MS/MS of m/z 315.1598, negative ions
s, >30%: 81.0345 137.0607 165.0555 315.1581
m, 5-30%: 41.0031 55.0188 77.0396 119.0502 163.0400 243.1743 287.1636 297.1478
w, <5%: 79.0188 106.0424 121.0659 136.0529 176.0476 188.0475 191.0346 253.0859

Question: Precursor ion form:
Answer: [M-H]-
Question: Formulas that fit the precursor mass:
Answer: C19H24O4 (-1.2 ppm), C11H26ClFN4O3 (-2.1 ppm), C10H18F2N10 (-4.2 ppm), C9H26Cl2N8 (+4.2 ppm); 17 CHNOPSFCl formulas within 5 ppm
Question: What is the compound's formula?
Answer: C19H24O4
Question: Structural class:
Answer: Organooxygen compounds / Carbonyl compounds
Question: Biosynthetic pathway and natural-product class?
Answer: Polyketides; Aromatic polyketides
Question: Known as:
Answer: 6-[(3E,5E,7S)-5,7-dimethyl-2-oxonona-3,5-dienyl]-2,4-dihydroxy-3-methylbenzaldehyde
Question: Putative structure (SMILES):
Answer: CCC(C)C=C(C)C=CC(=O)Cc1cc(O)c(C)c(O)c1C=O
Question: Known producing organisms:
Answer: Penicillium sclerotiorum, Aspergillus nidulans
Question: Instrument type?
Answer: Orbitrap ID-X, MSn scans merged into one pseudo-MS2
Question: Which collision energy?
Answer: NCE 20/40/45/60 merged
